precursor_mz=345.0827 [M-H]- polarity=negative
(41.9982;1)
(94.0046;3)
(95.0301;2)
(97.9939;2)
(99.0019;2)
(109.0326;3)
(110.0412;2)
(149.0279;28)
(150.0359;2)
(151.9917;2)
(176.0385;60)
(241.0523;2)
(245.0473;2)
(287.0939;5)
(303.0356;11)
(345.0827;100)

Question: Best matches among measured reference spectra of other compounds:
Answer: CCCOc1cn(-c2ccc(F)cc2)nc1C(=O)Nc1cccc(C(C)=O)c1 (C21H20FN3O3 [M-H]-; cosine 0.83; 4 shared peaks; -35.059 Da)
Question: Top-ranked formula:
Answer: C16H15FN4O2S
Question: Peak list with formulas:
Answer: 303.0356 C13H8FN4O2S-
Question: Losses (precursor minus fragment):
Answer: C3H6 (propene) to 303.0356
Question: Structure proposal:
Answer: CCCOc1cn(-c2ccc(F)cc2)nc1C(=O)Nc1nccs1
Question: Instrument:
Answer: Orbitrap ID-X, MSn scans merged into one pseudo-MS2
Question: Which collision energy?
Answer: NCE 20/40/45/60 merged
